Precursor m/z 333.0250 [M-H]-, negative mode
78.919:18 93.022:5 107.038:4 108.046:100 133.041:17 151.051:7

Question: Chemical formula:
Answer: C15H15BrN2O2
Question: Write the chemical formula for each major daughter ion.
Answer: 133.041 C7H5N2O-; 108.046 C6H6NO-; 78.919 Br-
Question: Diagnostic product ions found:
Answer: 78.919 = bromide
Question: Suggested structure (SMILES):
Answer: Cc1cc(=O)c(C(=O)NCc2ccc(Br)cc2C)c[nH]1
Question: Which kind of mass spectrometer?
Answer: Bruker timsTOF Pro 2
Question: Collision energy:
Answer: 60 eV
Question: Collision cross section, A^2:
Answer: 173.9
